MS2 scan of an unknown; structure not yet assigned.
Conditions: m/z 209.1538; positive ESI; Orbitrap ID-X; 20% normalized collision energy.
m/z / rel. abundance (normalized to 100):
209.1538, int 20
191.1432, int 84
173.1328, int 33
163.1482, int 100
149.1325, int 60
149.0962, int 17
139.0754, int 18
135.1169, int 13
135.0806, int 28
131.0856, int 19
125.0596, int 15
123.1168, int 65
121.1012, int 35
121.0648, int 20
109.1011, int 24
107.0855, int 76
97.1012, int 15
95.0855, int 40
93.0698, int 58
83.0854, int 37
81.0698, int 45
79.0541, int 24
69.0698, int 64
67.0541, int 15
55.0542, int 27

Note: [M+H-H2O]+ assumed; M = 209.1538 + 17.0033 = 226.1571 Da.
At 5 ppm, C13H22O3 stands as the lone formula (error +0.9 ppm, RDBE 3).
Breaking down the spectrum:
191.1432 C13H19O+, loss of water (H2O)
163.1482 C12H19+, loss of formic acid (or H2O + CO) (CH2O2)
149.1325 C11H17+, loss of C2H4O2
123.1168 C9H15+, loss of C4H6O2
107.0855 C8H11+, loss of C5H10O2
93.0698 C7H9+, loss of C6H12O2
69.0698 C5H9+, loss of C8H12O2
Substructures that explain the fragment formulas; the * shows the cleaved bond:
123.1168 *CCCCCC(*)(C)CC
What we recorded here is (2S)-2-(6-hydroxy-6-methyloctyl)-2H-furan-5-one, with formula C13H22O3 and SMILES CCC(C)(O)CCCCCC1C=CC(=O)O1.
